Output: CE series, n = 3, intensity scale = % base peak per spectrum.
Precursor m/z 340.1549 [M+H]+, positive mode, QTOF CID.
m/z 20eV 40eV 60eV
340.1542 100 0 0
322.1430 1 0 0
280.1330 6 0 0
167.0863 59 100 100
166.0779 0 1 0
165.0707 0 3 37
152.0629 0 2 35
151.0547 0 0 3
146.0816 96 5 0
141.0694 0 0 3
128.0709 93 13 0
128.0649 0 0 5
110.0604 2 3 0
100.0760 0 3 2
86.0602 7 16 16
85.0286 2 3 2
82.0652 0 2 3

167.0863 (C13H11+) becomes the base peak at high energy, while 340.1542 (C20H22NO4+) holds that role at low energy.
Q: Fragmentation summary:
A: 167.0863 C13H11+, 165.0707 C13H9+, 152.0629 C12H8+, 146.0816 C6H12NO3+, 128.0709 C6H10NO2+, 86.0602 C4H8NO+
Q: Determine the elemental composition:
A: C20H21NO4
Q: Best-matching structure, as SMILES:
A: O=C(O)CC1CN(C(=O)Cc2ccc(-c3ccccc3)cc2)CCO1
